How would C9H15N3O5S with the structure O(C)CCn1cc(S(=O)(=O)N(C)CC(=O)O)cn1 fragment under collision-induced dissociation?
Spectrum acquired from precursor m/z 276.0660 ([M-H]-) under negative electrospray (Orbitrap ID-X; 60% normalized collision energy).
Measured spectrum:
65.0140   5% = C3HN2-; 66.0218   3% = C3H2N2-; 66.0344   17% = C4H4N-; 67.0296   36% = C3H3N2-; 80.0374   14% = C4H4N2-; 85.0401   3%; 93.0453   100% = C5H5N2-; 98.0606   11%; 102.9728   6%; 125.0714   14% = C6H9N2O-; 137.0350   3%; 189.0332   4% = C6H9N2O3S-.
